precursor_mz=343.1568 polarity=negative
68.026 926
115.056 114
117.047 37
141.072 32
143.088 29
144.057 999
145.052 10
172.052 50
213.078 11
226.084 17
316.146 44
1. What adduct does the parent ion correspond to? [M-H]-
2. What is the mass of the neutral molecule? 344.1637
3. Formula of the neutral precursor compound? C21H20N4O
4. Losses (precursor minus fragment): CHN (hydrogen cyanide) to 316.146
5. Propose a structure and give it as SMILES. n1(-c2cccc(C(=O)NCC3CC34CCc3ccccc34)c2)cncn1
6. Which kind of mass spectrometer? Bruker timsTOF Pro 2
7. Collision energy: 40 eV
8. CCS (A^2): 189.8
